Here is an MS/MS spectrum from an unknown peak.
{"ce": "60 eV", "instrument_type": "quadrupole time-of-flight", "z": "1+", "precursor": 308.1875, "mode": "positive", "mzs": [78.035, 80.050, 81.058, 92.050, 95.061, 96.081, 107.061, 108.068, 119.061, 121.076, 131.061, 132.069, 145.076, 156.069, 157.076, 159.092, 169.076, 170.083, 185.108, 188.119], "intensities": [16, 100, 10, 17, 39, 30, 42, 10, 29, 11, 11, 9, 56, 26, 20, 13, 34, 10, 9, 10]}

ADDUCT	[M+H]+
NEUTRAL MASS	307.1797
PRECURSOR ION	C18H22N5+
FORMULA	C18H21N5
SMILES	Nc1cc(CN2CCC(c3nc4ccccc4[nH]3)CC2)ccn1
